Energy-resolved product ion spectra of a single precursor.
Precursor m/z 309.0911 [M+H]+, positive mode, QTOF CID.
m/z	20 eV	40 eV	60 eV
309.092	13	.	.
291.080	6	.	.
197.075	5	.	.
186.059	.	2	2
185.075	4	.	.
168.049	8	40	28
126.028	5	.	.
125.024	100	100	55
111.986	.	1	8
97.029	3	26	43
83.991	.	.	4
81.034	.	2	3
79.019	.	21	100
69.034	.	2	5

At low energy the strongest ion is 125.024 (C6H5O3+), but at high energy 79.019 (C5H3O+) outgrows it.
Assigned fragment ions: 168.049 C8H10NOS+; 125.024 C6H5O3+; 97.029 C5H5O2+; 79.019 C5H3O+
Molecular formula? C14H16N2O4S
SMILES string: s1cc(C(=O)NCc2ccc(C(=O)O)o2)nc1C(C)(C)C
Substance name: 5-{[(2-tert-butyl-1,3-thiazol-4-yl)formamido]methyl}furan-2-carboxylic acid
